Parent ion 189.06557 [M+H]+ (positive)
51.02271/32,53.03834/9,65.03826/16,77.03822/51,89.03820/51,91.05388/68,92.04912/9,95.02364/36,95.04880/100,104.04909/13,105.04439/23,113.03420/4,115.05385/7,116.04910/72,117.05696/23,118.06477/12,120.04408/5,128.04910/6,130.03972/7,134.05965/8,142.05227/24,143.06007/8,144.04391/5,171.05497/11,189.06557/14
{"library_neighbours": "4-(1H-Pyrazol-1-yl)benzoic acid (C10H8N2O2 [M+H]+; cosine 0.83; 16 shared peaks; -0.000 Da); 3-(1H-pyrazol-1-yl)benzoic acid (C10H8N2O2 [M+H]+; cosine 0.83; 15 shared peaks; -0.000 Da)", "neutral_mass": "188.0586", "formula": "C10H8N2O2", "fragments": "171.05497 C10H7N2O+; 143.06007 C9H7N2+; 142.05227 C9H6N2+; 128.04910 C9H6N+; 113.03420 C4H5N2O2+; 95.02364 C4H3N2O+; 77.03822 C6H5+", "neutral_losses": "H2O (water) to 171.05497, CH2O2 (formic acid (or H2O + CO)) to 143.06007", "class": "Azoles", "smiles": "O=C(O)c1ccnn1-c1ccccc1", "instrument": "Orbitrap ID-X", "collision_energy": "NCE 60%"}
